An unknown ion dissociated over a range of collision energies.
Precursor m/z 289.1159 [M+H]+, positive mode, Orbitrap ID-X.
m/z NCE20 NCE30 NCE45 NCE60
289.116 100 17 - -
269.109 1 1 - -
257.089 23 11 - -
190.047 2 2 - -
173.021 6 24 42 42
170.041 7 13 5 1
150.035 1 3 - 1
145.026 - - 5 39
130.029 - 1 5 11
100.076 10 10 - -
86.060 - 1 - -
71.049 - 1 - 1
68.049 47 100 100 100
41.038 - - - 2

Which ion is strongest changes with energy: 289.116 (C13H16F3N2O2+) at the low end, 68.049 (C4H6N+) at the high end.
{"fragments": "257.089 C12H12F3N2O+; 173.021 C8H4F3O+; 170.041 C8H6F2NO+; 145.026 C7H4F3+; 130.029 C8H4NO+; 100.076 C5H10NO+; 68.049 C4H6N+", "formula": "C13H15F3N2O2", "smiles": "O=C(NC1CNCC1OC)c1ccccc1C(F)(F)F"}
